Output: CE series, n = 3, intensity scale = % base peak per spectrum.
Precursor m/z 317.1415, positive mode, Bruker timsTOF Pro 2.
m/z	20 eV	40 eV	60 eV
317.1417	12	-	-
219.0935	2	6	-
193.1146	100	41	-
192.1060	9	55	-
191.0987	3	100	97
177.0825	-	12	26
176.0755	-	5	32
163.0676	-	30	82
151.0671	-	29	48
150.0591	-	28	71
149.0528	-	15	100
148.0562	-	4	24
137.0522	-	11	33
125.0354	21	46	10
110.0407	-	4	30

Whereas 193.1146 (C11H14FN2+) is the most intense fragment under gentle conditions, 149.0528 (C8H6FN2+) prevails under harsh ones.
adduct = [M+H]+
formula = C16H17FN4O2
smiles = Cc1nnc(CC(=O)N2CCN(C3CC3)c3ccc(F)cc32)o1
